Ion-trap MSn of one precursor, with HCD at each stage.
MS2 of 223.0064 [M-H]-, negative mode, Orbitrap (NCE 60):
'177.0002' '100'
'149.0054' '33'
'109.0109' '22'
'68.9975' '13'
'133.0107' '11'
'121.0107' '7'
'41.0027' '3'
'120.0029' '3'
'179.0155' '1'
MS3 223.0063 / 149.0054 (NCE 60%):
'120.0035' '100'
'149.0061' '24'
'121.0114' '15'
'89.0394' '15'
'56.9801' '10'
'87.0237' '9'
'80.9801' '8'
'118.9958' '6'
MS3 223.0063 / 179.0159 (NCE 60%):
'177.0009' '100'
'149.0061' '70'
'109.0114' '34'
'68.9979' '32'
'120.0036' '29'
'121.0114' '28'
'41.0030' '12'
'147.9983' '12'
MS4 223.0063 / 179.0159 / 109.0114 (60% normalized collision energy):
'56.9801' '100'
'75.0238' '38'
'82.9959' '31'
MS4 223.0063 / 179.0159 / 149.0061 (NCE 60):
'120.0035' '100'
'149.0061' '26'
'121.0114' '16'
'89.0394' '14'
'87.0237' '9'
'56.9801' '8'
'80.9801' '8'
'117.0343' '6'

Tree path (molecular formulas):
C10H7O4S-, minus CO2 gives C9H7O2S-, minus CH2O gives C8H5OS-
Formula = C10H8O4S
Smiles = O=C(O)C(O)c1ccc(O)c2ccsc12
